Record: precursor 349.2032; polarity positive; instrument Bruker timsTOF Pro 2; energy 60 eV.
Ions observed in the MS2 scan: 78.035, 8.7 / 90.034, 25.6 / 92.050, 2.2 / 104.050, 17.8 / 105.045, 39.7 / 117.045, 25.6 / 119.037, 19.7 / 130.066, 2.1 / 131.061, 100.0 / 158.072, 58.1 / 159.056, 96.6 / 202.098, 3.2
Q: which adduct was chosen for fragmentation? [M+H]+. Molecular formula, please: C21H24N4O. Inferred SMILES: O=C(c1nc(C)n2ccccc12)N1CCNCC1c1ccc(CC)cc1. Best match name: 2-(4-ethylphenyl)-1-{3-methylimidazo[1,5-a]pyridine-1-carbonyl}piperazine.
